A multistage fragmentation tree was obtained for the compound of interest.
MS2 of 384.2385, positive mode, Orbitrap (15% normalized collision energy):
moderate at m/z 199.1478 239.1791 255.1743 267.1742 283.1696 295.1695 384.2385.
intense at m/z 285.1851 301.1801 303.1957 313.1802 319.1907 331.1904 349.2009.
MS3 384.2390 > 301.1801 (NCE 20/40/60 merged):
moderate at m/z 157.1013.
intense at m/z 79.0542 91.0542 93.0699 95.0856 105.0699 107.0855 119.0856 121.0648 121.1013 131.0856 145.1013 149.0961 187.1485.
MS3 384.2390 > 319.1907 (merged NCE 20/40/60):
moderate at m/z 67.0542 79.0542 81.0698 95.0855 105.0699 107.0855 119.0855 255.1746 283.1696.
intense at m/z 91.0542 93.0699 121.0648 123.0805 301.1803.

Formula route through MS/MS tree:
C20H34NO6+ -(CH9NO3)-> C19H25O3+
C20H34NO6+ -(CH7NO2)-> C19H27O4+
ADDUCT	[M+NH4]+
FORMULA	C20H30O6
SMILES	CC1CCC2(C)C(CC(O)C(O)C23CO3)C1(C)CCC1=CC(O)OC1=O
